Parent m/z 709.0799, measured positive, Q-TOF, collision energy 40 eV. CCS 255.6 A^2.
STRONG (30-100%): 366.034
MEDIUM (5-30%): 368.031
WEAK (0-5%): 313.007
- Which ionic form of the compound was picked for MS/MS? [2M+Na]+
- What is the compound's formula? C16H13N3O2S2
